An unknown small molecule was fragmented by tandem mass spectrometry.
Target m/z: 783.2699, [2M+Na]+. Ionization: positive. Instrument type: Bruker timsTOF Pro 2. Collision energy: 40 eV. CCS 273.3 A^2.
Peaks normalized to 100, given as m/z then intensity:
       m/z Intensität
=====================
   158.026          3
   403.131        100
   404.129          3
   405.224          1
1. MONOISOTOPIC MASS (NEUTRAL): 380.1406
2. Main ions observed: 158.026 C6H8NO2S+
3. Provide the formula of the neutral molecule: C18H24N2O5S
4. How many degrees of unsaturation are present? 8
5. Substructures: carboxylic acid, amide, thioether, benzene ring
6. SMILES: CCOc1ccc(CC(CNC(=O)C2CSCN2C(C)=O)C(=O)O)cc1
